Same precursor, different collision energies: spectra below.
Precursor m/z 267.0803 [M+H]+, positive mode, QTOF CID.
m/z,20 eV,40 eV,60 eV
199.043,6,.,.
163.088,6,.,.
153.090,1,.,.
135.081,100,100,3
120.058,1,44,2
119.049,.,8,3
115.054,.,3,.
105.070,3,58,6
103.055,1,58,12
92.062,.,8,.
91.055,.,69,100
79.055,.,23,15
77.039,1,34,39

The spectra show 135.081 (C9H11O+) as the strongest signal at low energy, with 91.055 (C7H7+) taking its place at high energy.
Fragments	135.081 C9H11O+; 120.058 C8H8O+; 105.070 C8H9+; 103.055 C8H7+; 91.055 C7H7+; 77.039 C6H5+
Formula	C12H14N2O3S
Smiles	COc1cc(S(=O)(=O)n2cccn2)c(C)cc1C
Name	1-(5-methoxy-2,4-dimethylbenzenesulfonyl)-1H-pyrazole
